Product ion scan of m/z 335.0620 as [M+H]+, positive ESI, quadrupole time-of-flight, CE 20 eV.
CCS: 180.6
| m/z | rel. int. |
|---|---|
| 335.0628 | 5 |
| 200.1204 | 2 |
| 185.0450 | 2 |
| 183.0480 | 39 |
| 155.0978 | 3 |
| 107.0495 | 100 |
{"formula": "C16H15ClN2O2S", "precursor_ion": "C16H16ClN2O2S+", "fragments": "183.0480 C9H11O2S+", "smiles": "CCS(=O)(=O)c1ccc(CNc2c(Cl)cccc2C#N)cc1", "name": "3-chloro-2-({[4-(ethanesulfonyl)phenyl]methyl}amino)benzonitrile"}
